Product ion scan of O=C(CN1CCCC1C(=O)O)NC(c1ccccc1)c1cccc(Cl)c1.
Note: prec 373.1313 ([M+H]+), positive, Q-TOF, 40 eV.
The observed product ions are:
tall (above 30% of base peak): [165.0709,166.0783,201.0472]
medium (5-30%): [100.0761,128.0718]
CCS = 195.3
